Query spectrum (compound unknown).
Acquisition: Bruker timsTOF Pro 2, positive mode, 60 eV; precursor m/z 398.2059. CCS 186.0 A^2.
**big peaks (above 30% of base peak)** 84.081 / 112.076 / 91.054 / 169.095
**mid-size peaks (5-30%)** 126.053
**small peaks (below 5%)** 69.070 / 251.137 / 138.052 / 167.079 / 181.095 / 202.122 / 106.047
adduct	[M+H]+
fragments	169.095 C6H12F3N2+, 126.053 C4H7F3N+, 112.076 C6H10NO+, 91.054 C7H7+, 84.081 C5H10N+
formula	C20H26F3N3O2
smiles	O=C(Cc1ccccc1)N1CCCC(C(=O)N2CCN(CC(F)(F)F)CC2)C1
